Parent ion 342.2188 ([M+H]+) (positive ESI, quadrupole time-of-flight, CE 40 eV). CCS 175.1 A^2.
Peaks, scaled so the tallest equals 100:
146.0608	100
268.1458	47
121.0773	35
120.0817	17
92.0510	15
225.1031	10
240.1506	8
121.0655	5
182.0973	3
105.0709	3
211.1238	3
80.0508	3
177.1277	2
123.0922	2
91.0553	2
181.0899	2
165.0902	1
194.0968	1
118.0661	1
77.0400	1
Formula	C20H27N3O2
Smiles	CN(Cc1ccncc1)C(=O)NCc1cccc(COC(C)(C)C)c1
Name	1-({3-[(tert-butoxy)methyl]phenyl}methyl)-3-methyl-3-[(pyridin-4-yl)methyl]urea
